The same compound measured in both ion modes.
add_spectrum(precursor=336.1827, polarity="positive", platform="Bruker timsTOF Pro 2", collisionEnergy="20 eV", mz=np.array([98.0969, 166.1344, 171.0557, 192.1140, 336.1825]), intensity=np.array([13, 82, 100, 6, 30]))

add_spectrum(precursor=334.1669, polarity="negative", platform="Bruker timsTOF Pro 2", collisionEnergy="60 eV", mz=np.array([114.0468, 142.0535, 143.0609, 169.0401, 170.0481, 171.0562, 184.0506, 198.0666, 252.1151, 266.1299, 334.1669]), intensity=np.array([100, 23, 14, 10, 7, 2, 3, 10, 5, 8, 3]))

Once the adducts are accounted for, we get 335.1754 from 336.1827 as [M+H]+, 335.1742 from 334.1669 as [M-H]-.
{"formula": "C19H21N5O", "fragments": "from the [M-H]- precursor, 266.1299 C16H16N3O-, 198.0666 C11H8N3O-, 169.0401 C10H5N2O-, 143.0609 C9H7N2-, 142.0535 C9H6N2-", "smiles": "O=C(c1c[nH]nc1-c1ccccc1)N1CCC(Cn2cccn2)CC1"}
